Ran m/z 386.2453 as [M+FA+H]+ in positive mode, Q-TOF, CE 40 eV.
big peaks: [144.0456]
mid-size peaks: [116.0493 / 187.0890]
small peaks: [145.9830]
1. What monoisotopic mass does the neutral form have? 339.2311
2. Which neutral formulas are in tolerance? C20H34ClNO (-1.0 ppm), C13H31ClFN7 (+3.5 ppm), C21H29N3O (+4.4 ppm); 17 CHNOPSFCl formulas within 10 ppm
3. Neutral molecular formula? C21H29N3O
4. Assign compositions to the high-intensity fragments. 144.0456 C9H6NO+, 116.0493 C8H6N+
5. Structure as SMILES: C1CCCC(CN2CCCN(C(=O)c3ccc4cc[nH]c4c3)CC2)C1
